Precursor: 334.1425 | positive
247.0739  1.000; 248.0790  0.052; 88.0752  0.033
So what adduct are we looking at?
[M]+
Which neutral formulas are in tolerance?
C10H20FN8O2P (-0.1 ppm), C19H18N4O2 (+0.2 ppm), C12H23F4N2O2P (-0.8 ppm), C16H27FO2S2 (-1.8 ppm), C14H19ClN8 (+2.8 ppm); 29 CHNOPSFCl formulas within 5 ppm
What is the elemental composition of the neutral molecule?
C19H18N4O2
Label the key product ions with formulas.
88.0752 C4H10NO+
Index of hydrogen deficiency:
13
What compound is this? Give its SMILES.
N#Cc1ccc2[nH]c(O)c(-c3ccc(CN4CCOCC4)cn3)c2c1
Which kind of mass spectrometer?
Orbitrap ID-X
Which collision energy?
NCE 30%
